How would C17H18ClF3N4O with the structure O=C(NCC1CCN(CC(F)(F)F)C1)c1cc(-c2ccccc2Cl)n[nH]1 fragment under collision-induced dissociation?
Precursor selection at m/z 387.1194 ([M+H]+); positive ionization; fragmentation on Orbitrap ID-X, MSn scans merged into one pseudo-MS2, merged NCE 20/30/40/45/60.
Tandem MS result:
> 30 %: [122.9996 149.0153 150.0105 166.0838 179.0371 205.0164 207.0320 223.0269]
